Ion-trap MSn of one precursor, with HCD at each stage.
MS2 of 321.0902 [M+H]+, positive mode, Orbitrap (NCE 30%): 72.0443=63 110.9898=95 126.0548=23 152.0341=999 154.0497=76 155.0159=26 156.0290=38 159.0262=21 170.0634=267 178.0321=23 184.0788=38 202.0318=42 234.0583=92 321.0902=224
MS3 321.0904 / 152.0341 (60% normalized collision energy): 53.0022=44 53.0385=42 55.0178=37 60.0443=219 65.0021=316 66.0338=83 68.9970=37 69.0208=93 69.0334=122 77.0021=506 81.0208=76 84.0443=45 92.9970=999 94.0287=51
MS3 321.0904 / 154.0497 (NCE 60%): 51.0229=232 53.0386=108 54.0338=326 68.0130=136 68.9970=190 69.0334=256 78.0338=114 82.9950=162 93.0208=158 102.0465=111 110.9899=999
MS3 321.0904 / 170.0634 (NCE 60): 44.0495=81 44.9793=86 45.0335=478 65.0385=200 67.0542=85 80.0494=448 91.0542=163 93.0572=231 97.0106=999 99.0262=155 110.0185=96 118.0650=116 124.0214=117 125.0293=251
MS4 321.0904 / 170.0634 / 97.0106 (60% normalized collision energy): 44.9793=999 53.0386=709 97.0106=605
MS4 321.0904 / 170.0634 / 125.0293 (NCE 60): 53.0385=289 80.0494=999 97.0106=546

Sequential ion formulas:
C15H17N2O4S+, minus C8H11NOS gives C7H6NO3+
C15H17N2O4S+, minus C8H9NOS gives C7H8NO3+
C15H17N2O4S+, minus C7H5NO3 gives C8H12NOS+, minus C3H7NO gives C5H5S+
C15H17N2O4S+, minus C7H5NO3 gives C8H12NOS+, minus C2H5O gives C6H7NS+
FORMULA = C15H16N2O4S
SMILES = COc1cc(=O)[nH]cc1C(=O)N1CCOC(c2ccsc2)C1
